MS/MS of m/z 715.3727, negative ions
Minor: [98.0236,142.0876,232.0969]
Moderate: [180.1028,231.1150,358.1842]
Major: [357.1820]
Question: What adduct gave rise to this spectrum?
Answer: [2M-H]-
Question: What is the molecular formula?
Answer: C20H26N2O4
Question: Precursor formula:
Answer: C40H51N4O8-
Question: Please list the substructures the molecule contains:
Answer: carboxylic acid; amide; lactam; benzene ring
Question: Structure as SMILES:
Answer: Cc1ccc(CN2CC(C(=O)NC3CCC(C(=O)O)CC3)CC2=O)cc1
Question: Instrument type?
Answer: Bruker timsTOF Pro 2
Question: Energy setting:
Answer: 60 eV
Question: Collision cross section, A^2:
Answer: 269.2
